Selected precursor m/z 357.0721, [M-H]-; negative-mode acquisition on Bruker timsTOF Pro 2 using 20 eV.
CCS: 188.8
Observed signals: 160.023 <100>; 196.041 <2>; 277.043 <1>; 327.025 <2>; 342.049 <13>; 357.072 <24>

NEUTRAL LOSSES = CH3 (a methyl radical) to 342.049
FORMULA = C18H15FN2O3S
NAME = N-(2-fluoro-4,5-dimethoxyphenyl)-2-phenyl-1,3-thiazole-5-carboxamide
SMILES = COc1cc(F)c(NC(=O)c2cnc(-c3ccccc3)s2)cc1OC
